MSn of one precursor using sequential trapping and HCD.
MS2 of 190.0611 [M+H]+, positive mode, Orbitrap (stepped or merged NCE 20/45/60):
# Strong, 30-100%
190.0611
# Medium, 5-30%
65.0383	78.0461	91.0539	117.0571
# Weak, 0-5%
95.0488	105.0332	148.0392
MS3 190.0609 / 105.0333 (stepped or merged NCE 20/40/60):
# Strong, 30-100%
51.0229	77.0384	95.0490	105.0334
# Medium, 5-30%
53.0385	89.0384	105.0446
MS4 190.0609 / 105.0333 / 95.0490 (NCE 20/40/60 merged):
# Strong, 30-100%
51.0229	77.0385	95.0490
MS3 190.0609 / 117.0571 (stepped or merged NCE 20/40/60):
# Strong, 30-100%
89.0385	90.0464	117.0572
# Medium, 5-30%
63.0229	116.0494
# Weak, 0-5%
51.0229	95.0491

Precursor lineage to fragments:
C9H8N3O2+, minus C2H3N3O gives C7H5O+
Formula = C9H7N3O2
Smiles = O=C(O)c1ccc(-n2ccnn2)cc1
